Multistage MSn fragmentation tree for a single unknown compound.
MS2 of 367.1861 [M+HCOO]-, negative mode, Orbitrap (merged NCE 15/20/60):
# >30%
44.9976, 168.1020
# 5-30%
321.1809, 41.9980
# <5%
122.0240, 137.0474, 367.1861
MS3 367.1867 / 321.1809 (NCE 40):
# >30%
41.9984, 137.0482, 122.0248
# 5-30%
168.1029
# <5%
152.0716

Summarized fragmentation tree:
C18H27N2O6-, minus CH2O2 gives C17H25N2O4-
Molecular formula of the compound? C17H26N2O4
Output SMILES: COc1ccc(NC(=O)NCC(O)C2CCCCC2)c(OC)c1
